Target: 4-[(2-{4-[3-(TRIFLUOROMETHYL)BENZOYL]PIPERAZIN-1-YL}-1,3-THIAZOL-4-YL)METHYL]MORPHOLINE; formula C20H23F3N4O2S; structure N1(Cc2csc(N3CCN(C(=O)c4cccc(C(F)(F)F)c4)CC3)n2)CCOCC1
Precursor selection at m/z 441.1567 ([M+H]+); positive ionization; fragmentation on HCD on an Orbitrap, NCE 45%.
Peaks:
354.0877:100[C16H15F3N3OS+] 372.0988:12 173.0205:11[C8H4F3O+] 242.0786:5[C12H11F3NO+] 216.0631:5[C10H9F3NO+] 139.0319:4[C6H7N2S+]
